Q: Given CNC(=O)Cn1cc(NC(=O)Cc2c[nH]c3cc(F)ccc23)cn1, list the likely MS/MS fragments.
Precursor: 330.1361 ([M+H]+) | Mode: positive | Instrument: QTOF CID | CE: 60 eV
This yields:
67.029=3%|68.013=4%|95.025=6%|96.055=9%|101.039=12%|122.035=32%|128.050=14%|148.056=100%
Ion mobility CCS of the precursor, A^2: 183.5
